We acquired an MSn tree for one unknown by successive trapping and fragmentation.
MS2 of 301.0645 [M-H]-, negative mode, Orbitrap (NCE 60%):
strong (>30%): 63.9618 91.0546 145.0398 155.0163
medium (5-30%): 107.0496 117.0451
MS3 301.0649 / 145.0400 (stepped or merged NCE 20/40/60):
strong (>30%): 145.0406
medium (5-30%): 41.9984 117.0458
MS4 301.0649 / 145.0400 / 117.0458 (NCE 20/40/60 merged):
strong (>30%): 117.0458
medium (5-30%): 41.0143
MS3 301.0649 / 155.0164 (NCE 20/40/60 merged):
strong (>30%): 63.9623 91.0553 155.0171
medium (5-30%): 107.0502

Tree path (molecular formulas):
C15H13N2O3S-, minus C7H8O2S gives C8H5N2O-, minus CO gives C7H5N2-
C15H13N2O3S-, minus C8H6N2O gives C7H7O2S-
Q: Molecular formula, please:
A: C15H14N2O3S
Q: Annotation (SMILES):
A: Cc1ccc(S(=O)(=O)N2C(=O)CNc3ccccc32)cc1
